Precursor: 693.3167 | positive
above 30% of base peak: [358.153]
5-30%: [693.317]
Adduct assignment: [2M+Na]+
Formula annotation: C20H21N3O2
Instrument: Bruker timsTOF Pro 2
Collision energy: 20 eV
CCS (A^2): 256.9
